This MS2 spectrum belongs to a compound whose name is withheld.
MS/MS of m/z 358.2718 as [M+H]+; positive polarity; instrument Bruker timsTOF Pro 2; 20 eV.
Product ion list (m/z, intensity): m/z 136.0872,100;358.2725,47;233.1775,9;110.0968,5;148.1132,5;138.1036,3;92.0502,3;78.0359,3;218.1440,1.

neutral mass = 357.2641
fragments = 233.1775 C13H21N4+; 148.1132 C10H14N+; 138.1036 C7H12N3+; 136.0872 C7H10N3+; 110.0968 C7H12N+
formula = C19H31N7
smiles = CN(Cc1cnc(N(C)C)nc1)CC1CCCN(C)C1c1cncn1C
